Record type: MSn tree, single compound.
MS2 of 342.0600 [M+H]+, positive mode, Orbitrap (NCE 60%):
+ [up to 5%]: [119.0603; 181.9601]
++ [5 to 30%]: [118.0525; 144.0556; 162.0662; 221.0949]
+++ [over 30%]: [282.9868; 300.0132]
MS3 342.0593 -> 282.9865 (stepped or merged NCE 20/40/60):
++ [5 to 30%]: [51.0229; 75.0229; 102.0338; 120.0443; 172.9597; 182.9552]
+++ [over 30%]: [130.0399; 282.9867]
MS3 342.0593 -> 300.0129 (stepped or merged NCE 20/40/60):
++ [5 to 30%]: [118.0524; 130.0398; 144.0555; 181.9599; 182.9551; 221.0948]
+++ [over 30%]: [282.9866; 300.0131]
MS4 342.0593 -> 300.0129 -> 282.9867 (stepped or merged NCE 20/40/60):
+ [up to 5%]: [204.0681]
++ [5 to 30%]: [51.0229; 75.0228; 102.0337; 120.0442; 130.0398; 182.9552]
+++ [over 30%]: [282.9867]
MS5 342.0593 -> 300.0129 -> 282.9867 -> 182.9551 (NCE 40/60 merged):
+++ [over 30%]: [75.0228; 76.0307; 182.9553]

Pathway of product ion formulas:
C17H17BrN3+ -(C3H9N)-> C14H8BrN2+
C17H17BrN3+ -(C3H6)-> C14H11BrN3+ -(H3N)-> C14H8BrN2+
{"formula": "C17H16BrN3", "smiles": "CC(C)Nc1nc(-c2ccc(Br)cc2)nc2ccccc12"}
